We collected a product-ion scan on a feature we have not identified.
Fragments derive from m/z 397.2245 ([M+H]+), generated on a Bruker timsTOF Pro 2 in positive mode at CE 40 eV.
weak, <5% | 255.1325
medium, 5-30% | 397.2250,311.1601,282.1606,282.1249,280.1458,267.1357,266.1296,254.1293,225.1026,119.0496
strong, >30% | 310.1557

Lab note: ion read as [M+H]+, so M = 397.2245 - 1.0073 = 396.2172 Da.
We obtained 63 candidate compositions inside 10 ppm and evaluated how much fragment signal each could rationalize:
C20H33N2O4P -1.4 ppm, 89%
C22H28N4O3 +2.7 ppm, 98%
C20H25FN8 -3.5 ppm, 91%
C14H32N6O5S +4.4 ppm, 84%
In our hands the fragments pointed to C22H28N4O3: +2.7 ppm, RDBE 11.
Proposed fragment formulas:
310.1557 C18H20N3O2+, loss of morpholine (C4H9NO)
282.1606 C17H20N3O+, loss of C5H9NO2
282.1249 C16H16N3O2+, loss of C6H13NO
280.1458 C17H18N3O+, loss of C5H11NO2
266.1296 C16H16N3O+, loss of C6H13NO2
254.1293 C15H16N3O+, loss of C7H13NO2
225.1026 C14H13N2O+, loss of C8H16N2O2
119.0496 C8H7O+, loss of C14H22N4O2
It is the C22H28N4O3 compound drawn as O1CCN(c2ccc(NC(=O)c3cccc(CN4CCOCC4)c3)c(C)n2)CC1.
